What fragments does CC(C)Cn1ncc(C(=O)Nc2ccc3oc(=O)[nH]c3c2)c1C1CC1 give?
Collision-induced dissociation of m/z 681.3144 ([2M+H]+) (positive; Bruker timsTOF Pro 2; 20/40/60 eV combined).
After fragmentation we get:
	107.0583 [0.04]
	135.0575 [0.04]
	191.1179 [0.18] = C11H15N2O+
	285.0980 [0.15] = C14H13N4O3+
	341.1617 [1.00] = C18H21N4O3+
Collision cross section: 226.7
